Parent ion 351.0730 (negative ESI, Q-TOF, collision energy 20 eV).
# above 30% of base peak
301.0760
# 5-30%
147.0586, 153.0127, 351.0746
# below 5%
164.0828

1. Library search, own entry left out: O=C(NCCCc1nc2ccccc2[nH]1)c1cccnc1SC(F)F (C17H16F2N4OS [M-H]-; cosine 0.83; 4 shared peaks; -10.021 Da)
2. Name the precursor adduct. [M-H]-
3. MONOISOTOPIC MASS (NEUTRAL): 352.0806
4. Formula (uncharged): C15H14F2N4O2S
5. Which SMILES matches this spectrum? O=C(CCNC(=O)c1cccnc1SC(F)F)Nc1ccncc1
